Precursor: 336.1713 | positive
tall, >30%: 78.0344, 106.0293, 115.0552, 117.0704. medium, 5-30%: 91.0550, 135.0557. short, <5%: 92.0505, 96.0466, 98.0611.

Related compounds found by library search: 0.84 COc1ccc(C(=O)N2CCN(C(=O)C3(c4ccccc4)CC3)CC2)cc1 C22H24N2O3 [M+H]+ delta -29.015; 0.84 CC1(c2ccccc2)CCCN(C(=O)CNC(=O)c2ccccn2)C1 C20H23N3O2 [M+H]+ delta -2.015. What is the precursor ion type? [M+H]+. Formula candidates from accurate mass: C12H23ClFN7O (+1.1 ppm), C20H21N3O2 (+1.9 ppm), C10H22FN9OS (-3.5 ppm), C17H25ClF3N (+3.8 ppm), C12H25N5O4S (+3.9 ppm); 36 CHNOPSFCl formulas within 10 ppm. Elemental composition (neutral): C20H21N3O2. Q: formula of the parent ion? C20H22N3O2+. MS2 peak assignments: 135.0557 C7H7N2O+; 117.0704 C9H9+; 115.0552 C9H7+; 106.0293 C6H4NO+; 91.0550 C7H7+; 78.0344 C5H4N+. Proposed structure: O=C(NCC(=O)N(C1CC1)C1CCc2ccccc21)c1ccccn1. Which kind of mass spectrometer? Bruker timsTOF Pro 2. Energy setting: 60 eV. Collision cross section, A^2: 250.7.
